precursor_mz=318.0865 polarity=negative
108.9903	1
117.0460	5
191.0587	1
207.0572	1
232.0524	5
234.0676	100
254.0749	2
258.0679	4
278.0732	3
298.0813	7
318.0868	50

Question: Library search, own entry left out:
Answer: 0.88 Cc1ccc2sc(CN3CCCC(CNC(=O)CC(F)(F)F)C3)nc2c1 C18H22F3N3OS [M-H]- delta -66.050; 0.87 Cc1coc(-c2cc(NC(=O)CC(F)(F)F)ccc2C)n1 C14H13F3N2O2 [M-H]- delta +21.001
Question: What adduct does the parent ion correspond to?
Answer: [M-H]-
Question: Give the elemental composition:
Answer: C16H12F3N3O
Question: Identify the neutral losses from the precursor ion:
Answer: FH (hydrogen fluoride) to 298.0813
Question: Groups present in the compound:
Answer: amide; benzene ring; pyrazole; trifluoromethyl
Question: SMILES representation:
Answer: O=C(CC(F)(F)F)Nc1ccc(-n2ncc3ccccc32)cc1
Question: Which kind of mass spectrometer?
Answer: Bruker timsTOF Pro 2
Question: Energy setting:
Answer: 20/40/60 eV combined
Question: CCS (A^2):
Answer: 174.3
